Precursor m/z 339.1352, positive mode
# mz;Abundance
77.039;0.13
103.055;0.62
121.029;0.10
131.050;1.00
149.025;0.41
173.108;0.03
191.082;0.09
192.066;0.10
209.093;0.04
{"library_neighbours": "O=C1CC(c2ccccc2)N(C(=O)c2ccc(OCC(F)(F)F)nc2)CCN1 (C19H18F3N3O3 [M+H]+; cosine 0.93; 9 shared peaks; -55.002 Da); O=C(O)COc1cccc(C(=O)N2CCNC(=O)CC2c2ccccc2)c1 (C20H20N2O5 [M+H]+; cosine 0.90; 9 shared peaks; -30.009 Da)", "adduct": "[M+H]+", "neutral_mass": "338.1267", "formula": "C19H18N2O4", "fragments": "209.093 C10H13N2O3+; 192.066 C10H10NO3+; 191.082 C10H11N2O2+; 149.025 C8H5O3+; 131.050 C9H7O+; 121.029 C7H5O2+; 103.055 C8H7+; 77.039 C6H5+", "diagnostic_ions": "77.039 = phenyl", "smiles": "O=C1CC(c2ccccc2)N(C(=O)c2ccc(C(=O)O)cc2)CCN1", "instrument": "Bruker timsTOF Pro 2", "collision_energy": "20/40/60 eV combined"}
